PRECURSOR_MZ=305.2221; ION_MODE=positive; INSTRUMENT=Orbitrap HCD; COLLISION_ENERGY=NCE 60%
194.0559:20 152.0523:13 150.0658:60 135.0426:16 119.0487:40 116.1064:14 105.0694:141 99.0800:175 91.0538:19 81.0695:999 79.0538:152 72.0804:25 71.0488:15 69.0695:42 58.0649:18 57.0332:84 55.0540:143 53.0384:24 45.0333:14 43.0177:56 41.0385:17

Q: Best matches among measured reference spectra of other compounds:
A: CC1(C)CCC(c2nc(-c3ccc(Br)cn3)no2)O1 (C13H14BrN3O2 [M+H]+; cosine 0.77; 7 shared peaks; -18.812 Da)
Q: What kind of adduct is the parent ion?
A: [M+H]+
Q: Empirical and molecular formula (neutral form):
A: C18H28N2O2
Q: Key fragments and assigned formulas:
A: 99.0800 C6H11O+, 81.0695 C6H9+, 79.0538 C6H7+
Q: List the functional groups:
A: urea, benzene ring
Q: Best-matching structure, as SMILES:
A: Cc1ccccc1C(C)(C)CNC(=O)NC1CCCOCC1
